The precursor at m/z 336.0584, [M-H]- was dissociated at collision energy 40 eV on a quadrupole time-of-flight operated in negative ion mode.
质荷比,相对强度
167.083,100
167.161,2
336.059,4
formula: C15H16ClN3O2S
smiles: CC1(C(=O)Nc2nc(-c3cccc(Cl)c3)ns2)CCOCC1
